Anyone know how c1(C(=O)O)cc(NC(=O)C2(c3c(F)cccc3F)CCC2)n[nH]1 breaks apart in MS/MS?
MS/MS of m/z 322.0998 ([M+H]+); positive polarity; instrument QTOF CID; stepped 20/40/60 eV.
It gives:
m/e: 110.036, 119.030, 127.036, 133.045, 139.036, 153.052, 167.067, 175.036, 258.048, 276.058, 304.090, 322.100
Height: 4, 6, 89, 3, 22, 8, 42, 3, 9, 10, 100, 24
assignment: -, -, C7H5F2+, C9H6F+, C8H5F2+, C9H7F2+, C10H9F2+, C11H5F2+, C13H6F2N3O+, C13H8F2N3O2+, C15H12F2N3O2+, C15H14F2N3O3+
